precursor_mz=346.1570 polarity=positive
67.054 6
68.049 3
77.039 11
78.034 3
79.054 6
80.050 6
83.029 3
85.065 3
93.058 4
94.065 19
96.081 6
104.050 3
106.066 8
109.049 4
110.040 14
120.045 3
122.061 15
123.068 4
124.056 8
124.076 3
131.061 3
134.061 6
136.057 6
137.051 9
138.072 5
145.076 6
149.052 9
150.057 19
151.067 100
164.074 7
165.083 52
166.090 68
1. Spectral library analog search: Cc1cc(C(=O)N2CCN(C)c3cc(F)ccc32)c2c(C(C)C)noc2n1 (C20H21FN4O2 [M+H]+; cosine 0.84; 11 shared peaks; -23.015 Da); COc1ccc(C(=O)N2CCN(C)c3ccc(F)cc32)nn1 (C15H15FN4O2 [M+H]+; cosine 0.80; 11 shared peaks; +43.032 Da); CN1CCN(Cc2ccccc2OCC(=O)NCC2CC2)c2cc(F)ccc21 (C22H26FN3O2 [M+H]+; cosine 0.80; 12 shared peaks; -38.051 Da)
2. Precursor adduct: [M+H]+
3. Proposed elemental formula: C18H20FN3O3
4. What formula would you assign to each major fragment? 166.090 C9H11FN2+; 165.083 C9H10FN2+; 151.067 C8H8FN2+; 122.061 C7H8NO+; 94.065 C6H8N+
5. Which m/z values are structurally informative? 77.039 = phenyl
6. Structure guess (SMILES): CN1CCN(C(=O)c2coc(C3CCOCC3)n2)c2cc(F)ccc21
7. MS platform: Bruker timsTOF Pro 2
8. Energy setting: 60 eV
9. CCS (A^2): 181.9
